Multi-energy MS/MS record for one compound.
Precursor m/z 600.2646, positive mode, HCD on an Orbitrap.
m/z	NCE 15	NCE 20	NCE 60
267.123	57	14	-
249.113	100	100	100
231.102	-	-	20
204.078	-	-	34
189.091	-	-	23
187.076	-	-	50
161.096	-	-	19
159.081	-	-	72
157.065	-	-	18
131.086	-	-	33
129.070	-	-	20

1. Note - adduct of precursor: [M+NH4]+
2. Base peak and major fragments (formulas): 267.123 C14H19O5+; 249.113 C14H17O4+; 231.102 C14H15O3+; 204.078 C12H12O3+; 189.091 C12H13O2+; 187.076 C12H11O2+; 159.081 C11H11O+; 157.065 C11H9O+
3. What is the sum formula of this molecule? C28H38O13
4. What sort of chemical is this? Lignan glycosides
5. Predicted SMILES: COc1cc(C2c3cc(OC)c(OC4OC(CO)C(O)C(O)C4O)c(OC)c3CC(CO)C2CO)cc(OC)c1O
